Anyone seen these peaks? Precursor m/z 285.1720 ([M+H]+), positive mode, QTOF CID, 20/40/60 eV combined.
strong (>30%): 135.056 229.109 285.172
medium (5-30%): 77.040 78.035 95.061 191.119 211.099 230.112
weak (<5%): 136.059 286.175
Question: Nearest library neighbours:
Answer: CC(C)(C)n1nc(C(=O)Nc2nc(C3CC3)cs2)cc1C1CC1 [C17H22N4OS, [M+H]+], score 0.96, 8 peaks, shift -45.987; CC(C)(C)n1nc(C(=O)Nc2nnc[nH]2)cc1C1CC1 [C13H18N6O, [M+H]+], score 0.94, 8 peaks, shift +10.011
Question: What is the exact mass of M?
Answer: 284.1637
Question: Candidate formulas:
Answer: C14H25N2O2P (-2.3 ppm), C15H25ClN2O (-2.9 ppm), C16H20N4O (+3.6 ppm), C12H26ClFN2O2 (-6.9 ppm); 16 CHNOPSFCl formulas within 10 ppm
Question: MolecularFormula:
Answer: C16H20N4O
Question: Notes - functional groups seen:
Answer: amide, pyridine, pyrazole
Question: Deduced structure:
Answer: CC(C)(C)n1nc(C(=O)Nc2ccccn2)cc1C1CC1
Question: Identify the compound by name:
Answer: 1-tert-butyl-5-cyclopropyl-N-(pyridin-2-yl)-1H-pyrazole-3-carboxamide
